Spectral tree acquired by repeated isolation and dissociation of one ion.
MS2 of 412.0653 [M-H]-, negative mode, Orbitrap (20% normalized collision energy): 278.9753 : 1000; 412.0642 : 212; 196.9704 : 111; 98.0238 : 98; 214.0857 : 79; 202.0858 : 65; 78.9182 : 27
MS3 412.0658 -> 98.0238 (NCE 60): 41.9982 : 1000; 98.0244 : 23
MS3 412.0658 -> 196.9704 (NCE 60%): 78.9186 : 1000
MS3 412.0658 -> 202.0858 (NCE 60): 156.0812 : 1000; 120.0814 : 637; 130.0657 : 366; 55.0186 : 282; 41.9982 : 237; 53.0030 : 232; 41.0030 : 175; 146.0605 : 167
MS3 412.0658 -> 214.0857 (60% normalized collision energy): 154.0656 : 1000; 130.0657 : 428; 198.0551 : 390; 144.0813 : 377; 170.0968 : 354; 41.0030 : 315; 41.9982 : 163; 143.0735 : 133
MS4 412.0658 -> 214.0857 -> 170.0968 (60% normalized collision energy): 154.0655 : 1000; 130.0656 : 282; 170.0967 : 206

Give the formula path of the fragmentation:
C20H19BrN3O2- -(C16H15BrN2)-> C4H4NO2-
C20H19BrN3O2- -(C13H13NO2)-> C7H6BrN2-
C20H19BrN3O2- -(C8H7BrN2)-> C12H12NO2-
C20H19BrN3O2- -(C7H7BrN2)-> C13H12NO2- -(CO2)-> C12H12N-
1. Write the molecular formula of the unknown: C20H20BrN3O2
2. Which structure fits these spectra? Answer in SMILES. Cc1ccc(N2CC(C(=O)NN=Cc3ccc(Br)cc3)CC2=O)c(C)c1
